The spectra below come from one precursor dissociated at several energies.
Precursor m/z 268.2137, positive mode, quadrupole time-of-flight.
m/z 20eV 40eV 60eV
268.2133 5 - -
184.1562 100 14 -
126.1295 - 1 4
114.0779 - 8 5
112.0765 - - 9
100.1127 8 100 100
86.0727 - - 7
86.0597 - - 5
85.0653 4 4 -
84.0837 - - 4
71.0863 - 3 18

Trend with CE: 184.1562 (C8H18N5+) dominant early, 100.1127 (C6H14N+) dominant late.
Question: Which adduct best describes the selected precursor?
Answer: [M+H]+
Question: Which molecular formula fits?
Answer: C13H25N5O
Question: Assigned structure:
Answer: CC(C)CC(=O)N(CCc1nn[nH]n1)CC(C)(C)C
